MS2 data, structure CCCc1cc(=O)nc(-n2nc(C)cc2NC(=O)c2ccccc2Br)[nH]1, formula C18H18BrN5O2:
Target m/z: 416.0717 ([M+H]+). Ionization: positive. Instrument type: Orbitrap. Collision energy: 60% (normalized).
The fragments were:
Big peaks, >30%	182.9439 [C7H4BrO+]
Mid-size peaks, 5-30%	94.0410,261.9976 [C11H9BrN3+]
Small peaks, <5%	172.9597
